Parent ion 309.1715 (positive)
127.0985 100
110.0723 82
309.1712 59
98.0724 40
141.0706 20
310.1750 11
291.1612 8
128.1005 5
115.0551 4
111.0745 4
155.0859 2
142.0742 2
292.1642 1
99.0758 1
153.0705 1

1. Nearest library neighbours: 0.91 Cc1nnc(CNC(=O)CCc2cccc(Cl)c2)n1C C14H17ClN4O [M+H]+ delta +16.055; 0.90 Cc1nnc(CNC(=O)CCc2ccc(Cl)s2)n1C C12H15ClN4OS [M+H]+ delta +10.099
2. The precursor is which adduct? [M+H]+
3. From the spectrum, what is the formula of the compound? C18H20N4O
4. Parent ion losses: H2O (water) to 291.1612
5. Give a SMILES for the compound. C(Cc1ccc2ccccc2c1)C(=O)NCCc1nncn1C
6. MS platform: Bruker timsTOF Pro 2
7. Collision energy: 20/40/60 eV combined
8. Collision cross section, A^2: 163.7
